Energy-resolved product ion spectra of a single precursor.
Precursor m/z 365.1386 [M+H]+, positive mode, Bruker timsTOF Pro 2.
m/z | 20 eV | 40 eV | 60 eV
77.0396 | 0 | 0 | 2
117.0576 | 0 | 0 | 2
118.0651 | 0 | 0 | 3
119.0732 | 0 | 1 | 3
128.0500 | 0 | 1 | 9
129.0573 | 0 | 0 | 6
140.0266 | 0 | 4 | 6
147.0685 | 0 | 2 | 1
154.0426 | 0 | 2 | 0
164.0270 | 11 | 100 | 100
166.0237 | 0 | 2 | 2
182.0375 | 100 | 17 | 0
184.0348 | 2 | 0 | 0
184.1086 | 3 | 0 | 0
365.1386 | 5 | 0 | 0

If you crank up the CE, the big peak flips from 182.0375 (C9H9ClNO+) to 164.0270 (C9H7ClN+).
formula: C17H21ClN4O3
smiles: O=C(c1cc(Cl)ccc1NCC)N1CC(OC)CC1c1nc(C)no1
